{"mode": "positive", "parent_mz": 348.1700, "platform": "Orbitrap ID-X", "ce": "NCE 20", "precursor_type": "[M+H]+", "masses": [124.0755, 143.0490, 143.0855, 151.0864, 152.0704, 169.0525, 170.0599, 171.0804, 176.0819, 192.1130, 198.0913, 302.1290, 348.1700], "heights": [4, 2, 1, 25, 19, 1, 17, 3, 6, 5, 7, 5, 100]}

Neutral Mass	347.1634
Precursor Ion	C21H22N3O2+
Fragments	302.1290 C19H16N3O+, 198.0913 C13H12NO+, 176.0819 C9H10N3O+, 170.0599 C11H8NO+, 151.0864 C8H11N2O+
Neutral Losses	C2H6O (ethanol) to 302.1290
Formula	C21H21N3O2
Rdbe	13
Groups	amide, benzene ring, pyridine
Smiles	CCOc1ccc2ccccc2c1C=NNC(=O)c1ccc(CC)cn1
